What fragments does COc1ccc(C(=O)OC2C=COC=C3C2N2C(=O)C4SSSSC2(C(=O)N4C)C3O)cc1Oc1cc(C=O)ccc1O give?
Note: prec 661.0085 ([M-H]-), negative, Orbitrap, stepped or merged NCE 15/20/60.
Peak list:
m/z  intensidad  asignación
137.0240  100.0  C7H5O3-
211.0386  16.4
287.0545  70.3
